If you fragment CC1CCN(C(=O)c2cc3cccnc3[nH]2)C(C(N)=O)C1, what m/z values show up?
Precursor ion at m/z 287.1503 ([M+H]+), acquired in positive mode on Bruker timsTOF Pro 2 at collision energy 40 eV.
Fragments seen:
strong (>30%): 145.0403
medium (5-30%): 98.0965 109.0285 117.0455 137.0237
weak (<5%): 81.0334 90.0345
CCS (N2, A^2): 168.2
